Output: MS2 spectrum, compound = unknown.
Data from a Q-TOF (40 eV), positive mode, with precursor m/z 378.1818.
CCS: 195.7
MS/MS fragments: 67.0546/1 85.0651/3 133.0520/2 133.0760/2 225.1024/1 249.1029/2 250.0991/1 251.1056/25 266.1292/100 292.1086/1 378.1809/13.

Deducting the [M+H]+ adduct from the precursor gives 378.1818 - 1.0073 = 377.1745 Da.
Elemental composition C22H23N3O3 (+1.5 ppm, RDBE 13), picked from 75 formulas within 10 ppm.
Fragment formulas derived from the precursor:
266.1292 C16H16N3O+, loss of C6H8O2
85.0651 C5H9O+, loss of C17H15N3O2
Bond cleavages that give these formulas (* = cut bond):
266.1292 *Nc1cc(-c2ccccc2OC)nn1-c1ccccc1
85.0651 *C1CCOCC1
Hence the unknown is COc1ccccc1-c1cc(NC(=O)C2CCOCC2)n(-c2ccccc2)n1, corresponding to C22H23N3O3.
